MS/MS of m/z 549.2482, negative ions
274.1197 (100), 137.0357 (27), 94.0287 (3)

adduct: [2M-H]-
formula: C14H17N3O3
smiles: Cc1noc(C)c1C(C)(C)NC(=O)c1cncc(O)c1
instrument: Bruker timsTOF Pro 2
collision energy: stepped 20/40/60 eV
ccs: 237.2
